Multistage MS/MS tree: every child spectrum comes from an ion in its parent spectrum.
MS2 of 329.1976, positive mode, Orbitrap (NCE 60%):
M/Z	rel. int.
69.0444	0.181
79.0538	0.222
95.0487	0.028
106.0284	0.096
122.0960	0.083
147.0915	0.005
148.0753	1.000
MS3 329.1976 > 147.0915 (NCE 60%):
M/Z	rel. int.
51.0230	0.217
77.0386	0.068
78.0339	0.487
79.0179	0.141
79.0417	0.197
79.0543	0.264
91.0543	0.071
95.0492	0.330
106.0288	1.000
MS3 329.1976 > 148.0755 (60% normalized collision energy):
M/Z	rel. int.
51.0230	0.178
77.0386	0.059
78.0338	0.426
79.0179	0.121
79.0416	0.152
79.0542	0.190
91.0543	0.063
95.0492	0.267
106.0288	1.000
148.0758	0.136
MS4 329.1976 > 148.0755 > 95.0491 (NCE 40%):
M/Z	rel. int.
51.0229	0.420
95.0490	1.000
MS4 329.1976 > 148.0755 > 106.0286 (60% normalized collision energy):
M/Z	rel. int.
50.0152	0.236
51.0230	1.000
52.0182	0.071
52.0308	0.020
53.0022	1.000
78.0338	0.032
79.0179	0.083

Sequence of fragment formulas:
C18H25N4O2+ -(C9H14N2O2)-> C9H11N2+
C18H25N4O2+ -(C9H15N3O)-> C9H10NO+ -(C3H3N)-> C6H7O+
C18H25N4O2+ -(C9H15N3O)-> C9H10NO+ -(C3H6)-> C6H4NO+
So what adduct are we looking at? [M+H]+. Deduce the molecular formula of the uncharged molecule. C18H24N4O2. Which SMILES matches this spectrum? O=C(NC1CC(Cn2cccn2)CC1O)c1cc2n(c1)CCCC2.
